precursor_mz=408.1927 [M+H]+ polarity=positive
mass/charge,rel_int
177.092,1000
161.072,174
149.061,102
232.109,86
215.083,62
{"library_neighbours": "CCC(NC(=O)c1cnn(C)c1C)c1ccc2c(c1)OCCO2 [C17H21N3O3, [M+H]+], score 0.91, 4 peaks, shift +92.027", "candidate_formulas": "C16H25N9O2S (+0.6 ppm), C11H28F2N7O5P (-0.8 ppm), C13H29ClF3N7S (+2.1 ppm), C23H25N3O4 (+2.3 ppm); 107 CHNOPSFCl formulas within 10 ppm", "formula": "C23H25N3O4", "fragments": "232.109 C12H14N3O2+, 215.083 C12H11N2O2+, 177.092 C11H13O2+, 161.072 C9H9N2O+, 149.061 C9H9O2+", "smiles": "c1ccc(C)c2ncn(CCC(=O)NC(C)(C)c3ccc4c(c3)OCCO4)c(=O)c12", "instrument": "Bruker timsTOF Pro 2", "collision_energy": "40 eV", "ccs": "190.4"}
